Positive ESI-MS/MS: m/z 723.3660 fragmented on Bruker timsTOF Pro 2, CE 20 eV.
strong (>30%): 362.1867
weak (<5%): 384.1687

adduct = [2M+H]+
formula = C22H23N3O2
fragments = 362.1867 C22H24N3O2+
rdbe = 13
